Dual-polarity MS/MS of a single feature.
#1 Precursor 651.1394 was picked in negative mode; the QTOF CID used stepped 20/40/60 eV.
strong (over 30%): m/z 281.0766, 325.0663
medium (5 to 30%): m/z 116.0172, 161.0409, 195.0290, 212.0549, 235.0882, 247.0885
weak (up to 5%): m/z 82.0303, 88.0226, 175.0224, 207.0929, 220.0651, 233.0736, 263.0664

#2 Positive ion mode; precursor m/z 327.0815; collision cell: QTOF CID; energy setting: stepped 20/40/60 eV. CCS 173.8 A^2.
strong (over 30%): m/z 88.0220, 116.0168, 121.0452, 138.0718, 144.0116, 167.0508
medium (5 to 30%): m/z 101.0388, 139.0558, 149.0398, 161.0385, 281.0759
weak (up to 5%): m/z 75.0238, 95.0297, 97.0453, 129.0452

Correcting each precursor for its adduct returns 326.0733 from 651.1394 as [2M-H]-; 326.0742 from 327.0815 as [M+H]+.
FORMULA: C14H15FN2O4S
FRAGMENTS: from the [2M-H]- precursor, 325.0663 C14H14FN2O4S-, 281.0766 C13H14FN2O2S-, 247.0885 C13H12FN2O2-, 161.0409 C10H6FO-, 116.0172 C4H6NOS-
SMILES: CC(NC(=O)CN1CSCC1=O)(C(=O)O)c1ccc(F)cc1
NAME: 2-(4-fluorophenyl)-2-[2-(4-oxo-1,3-thiazolidin-3-yl)acetamido]propanoic acid
